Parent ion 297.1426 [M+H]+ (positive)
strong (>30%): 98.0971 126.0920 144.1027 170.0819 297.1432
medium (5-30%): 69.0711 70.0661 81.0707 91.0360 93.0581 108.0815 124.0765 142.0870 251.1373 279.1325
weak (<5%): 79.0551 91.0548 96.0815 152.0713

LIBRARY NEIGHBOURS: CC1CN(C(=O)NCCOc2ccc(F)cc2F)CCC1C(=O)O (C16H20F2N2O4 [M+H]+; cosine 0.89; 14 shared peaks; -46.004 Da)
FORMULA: C12H19F3N2O3
FRAGMENTS: 251.1373 C11H18F3N2O+; 170.0819 C8H12NO3+; 144.1027 C7H14NO2+; 126.0920 C7H12NO+; 98.0971 C6H12N+
NAME: 3-methyl-1-{[(2S)-1,1,1-trifluorobutan-2-yl]carbamoyl}piperidine-4-carboxylic acid
SMILES: CCC(NC(=O)N1CCC(C(=O)O)C(C)C1)C(F)(F)F
INSTRUMENT: Bruker timsTOF Pro 2
COLLISION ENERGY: 20/40/60 eV combined
CCS: 160.9
